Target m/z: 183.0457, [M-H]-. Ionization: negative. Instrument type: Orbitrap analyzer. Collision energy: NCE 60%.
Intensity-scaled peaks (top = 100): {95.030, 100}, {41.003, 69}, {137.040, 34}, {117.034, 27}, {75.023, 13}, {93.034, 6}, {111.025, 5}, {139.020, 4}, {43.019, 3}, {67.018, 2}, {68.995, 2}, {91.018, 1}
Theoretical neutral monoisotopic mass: 184.0536
Give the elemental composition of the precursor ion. C9H8FO3-
What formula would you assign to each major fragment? 137.040 C8H6FO-, 95.030 C6H4F-, 41.003 C2HO-
Calculated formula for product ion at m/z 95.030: C6H4F-
Identify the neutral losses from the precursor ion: CH2O2 (formic acid (or H2O + CO)) to 137.040
Molecular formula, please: C9H9FO3
Sum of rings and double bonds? 5
Key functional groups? carboxylic acid; alcohol; benzene ring; aryl fluoride
Structure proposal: CC(O)(C(=O)O)c1ccc(F)cc1
